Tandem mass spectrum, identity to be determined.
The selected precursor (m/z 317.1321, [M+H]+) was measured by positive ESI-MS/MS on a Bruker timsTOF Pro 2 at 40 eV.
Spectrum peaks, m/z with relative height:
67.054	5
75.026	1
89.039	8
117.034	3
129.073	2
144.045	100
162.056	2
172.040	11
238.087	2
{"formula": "C17H20N2O2S", "smiles": "CCSC1CCCC1NC(=O)c1cc2ccccc2c(=O)[nH]1"}
